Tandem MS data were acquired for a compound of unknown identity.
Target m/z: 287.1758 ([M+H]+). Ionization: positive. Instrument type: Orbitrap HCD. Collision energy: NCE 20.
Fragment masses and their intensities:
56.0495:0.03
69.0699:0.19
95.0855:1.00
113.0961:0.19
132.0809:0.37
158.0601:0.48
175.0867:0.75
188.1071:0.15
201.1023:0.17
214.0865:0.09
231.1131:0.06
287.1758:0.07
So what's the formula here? C17H22N2O2
Proposed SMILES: Cn1c(C(=O)NC2CCOC(C)(C)C2)cc2ccccc21
